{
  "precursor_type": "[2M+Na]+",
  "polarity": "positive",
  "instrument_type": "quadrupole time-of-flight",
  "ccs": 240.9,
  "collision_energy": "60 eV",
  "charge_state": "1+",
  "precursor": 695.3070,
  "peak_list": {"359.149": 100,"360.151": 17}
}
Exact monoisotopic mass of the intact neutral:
336.1586
Which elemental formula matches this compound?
C19H20N4O2
Interpreted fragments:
359.149 C19H20N4NaO2+
